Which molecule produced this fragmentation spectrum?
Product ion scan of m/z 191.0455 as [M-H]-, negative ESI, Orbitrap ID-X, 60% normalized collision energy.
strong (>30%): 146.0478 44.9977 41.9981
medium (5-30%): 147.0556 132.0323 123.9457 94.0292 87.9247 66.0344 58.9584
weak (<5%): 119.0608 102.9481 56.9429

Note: [M-H]- assumed; M = 191.0455 + 1.0073 = 192.0528 Da.
How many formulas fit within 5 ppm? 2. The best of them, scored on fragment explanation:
C7H10F2N2S -2.6 ppm, 4%
C9H8N2O3 -3.7 ppm, 82%
Anyone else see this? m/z 146.0478 fits C8H6N2O- from C9H8N2O3 but nothing from C7H10F2N2S.
Since C9H8N2O3 explains more fragment intensity than any rival, it was chosen (-3.7 ppm, RDBE 7).
Taking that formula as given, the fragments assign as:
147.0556 C8H7N2O-, loss of carbon dioxide (CO2)
146.0478 C8H6N2O-, loss of CHO2
132.0323 C7H4N2O-, loss of C2H3O2
119.0608 C7H7N2-, loss of C2O3
44.9977 CHO2-, loss of C8H6N2O
41.9981 CNO-, loss of C8H7NO2; cyanate
Identified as O=C(O)Cc1ccc2[nH]c(=O)[nH]c2c1 (molecular formula C9H8N2O3).
